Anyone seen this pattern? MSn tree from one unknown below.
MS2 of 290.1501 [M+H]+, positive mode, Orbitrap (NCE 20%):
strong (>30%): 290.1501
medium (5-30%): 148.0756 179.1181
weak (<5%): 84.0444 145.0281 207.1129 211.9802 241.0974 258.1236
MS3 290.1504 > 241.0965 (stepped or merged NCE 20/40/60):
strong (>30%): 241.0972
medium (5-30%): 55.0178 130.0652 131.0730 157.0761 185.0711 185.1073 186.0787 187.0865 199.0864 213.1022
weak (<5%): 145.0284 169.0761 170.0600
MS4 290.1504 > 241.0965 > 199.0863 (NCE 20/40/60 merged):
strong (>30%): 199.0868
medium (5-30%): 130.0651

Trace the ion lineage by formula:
C15H20N3O3+ -(CH7NO)-> C14H13N2O2+ -(C2H2O)-> C12H11N2O+
MolecularFormula: C15H19N3O3
Enter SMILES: CN(C(=O)C1CCC(=O)N1)C1CCOC1c1cccnc1
